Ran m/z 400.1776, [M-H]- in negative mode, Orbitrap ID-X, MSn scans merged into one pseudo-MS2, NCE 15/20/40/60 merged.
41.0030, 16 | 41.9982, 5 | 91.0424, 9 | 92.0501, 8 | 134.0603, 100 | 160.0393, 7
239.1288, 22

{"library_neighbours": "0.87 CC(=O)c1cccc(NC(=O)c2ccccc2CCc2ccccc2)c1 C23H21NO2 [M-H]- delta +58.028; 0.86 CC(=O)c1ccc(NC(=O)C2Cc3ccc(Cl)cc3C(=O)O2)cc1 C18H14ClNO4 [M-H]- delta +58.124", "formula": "C23H23N5O2", "diagnostic_ions": "41.9982 = cyanate", "groups": "ketone; urea; benzene ring; pyrrolidine", "smiles": "CC(=O)c1cccc(NC(=O)Nc2cccc(-c3ccc(N4CCCC4)nn3)c2)c1", "name": "3-(3-ACETYLPHENYL)-1-{3-[6-(PYRROLIDIN-1-YL)PYRIDAZIN-3-YL]PHENYL}UREA"}
